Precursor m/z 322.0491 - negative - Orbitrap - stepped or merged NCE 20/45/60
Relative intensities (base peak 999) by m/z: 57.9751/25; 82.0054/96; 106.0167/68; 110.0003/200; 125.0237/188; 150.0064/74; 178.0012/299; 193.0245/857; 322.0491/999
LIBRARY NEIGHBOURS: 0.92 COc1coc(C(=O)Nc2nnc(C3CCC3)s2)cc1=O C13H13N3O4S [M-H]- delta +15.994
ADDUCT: [M-H]-
CANDIDATE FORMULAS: C13H16ClF2NO2S (+1.7 ppm), C13H13N3O5S (-3.8 ppm), C11H12F3N3O3S (+3.8 ppm); 38 CHNOPSFCl formulas within 5 ppm
FORMULA: C13H13N3O5S
RDBE: 9
SMILES: COc1coc(C(=O)Nc2nnc(C3CCCO3)s2)cc1=O
